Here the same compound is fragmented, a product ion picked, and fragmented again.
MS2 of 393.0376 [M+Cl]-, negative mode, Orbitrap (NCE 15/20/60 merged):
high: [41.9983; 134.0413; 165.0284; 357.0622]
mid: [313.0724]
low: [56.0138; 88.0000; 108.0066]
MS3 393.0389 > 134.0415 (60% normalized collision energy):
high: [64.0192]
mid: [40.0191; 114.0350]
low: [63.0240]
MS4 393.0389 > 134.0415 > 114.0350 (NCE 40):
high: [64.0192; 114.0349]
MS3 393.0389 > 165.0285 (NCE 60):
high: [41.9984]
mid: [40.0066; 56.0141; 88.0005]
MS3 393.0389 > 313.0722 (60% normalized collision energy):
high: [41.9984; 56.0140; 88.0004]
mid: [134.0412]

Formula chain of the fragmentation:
C14H10ClF4N4O3- -(CHClO2)-> C13H9F4N4O-
1. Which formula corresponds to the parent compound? C14H10F4N4O3
2. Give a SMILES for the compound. FC(F)(F)Cc1noc(Cn2c(Cc3ccc(F)cc3)noc2=O)n1
